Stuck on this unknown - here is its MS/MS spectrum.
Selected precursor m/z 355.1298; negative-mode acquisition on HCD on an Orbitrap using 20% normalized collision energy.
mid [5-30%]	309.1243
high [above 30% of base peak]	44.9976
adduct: [M+HCOO]-
formula: C18H18N2O3
smiles: n1oc(C)c(CC(=O)NCc2ccc(-c3ccoc3)cc2)c1C
